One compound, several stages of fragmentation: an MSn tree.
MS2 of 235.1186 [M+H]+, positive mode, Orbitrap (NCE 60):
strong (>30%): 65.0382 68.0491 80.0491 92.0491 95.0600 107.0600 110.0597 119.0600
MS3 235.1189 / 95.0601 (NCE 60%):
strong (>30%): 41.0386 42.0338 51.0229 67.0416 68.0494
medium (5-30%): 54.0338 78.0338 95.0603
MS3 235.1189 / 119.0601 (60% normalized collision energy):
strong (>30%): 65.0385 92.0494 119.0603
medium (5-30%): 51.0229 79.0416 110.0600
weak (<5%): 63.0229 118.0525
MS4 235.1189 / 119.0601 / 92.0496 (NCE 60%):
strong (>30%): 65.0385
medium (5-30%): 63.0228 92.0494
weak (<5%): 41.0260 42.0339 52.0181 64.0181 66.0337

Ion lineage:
C11H15N4O2+, minus C6H8N2O2 gives C5H7N2+
Candidate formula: C11H14N4O2. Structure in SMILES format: CCc1nccn1-c1c(C(=O)O)c(C)nn1C.
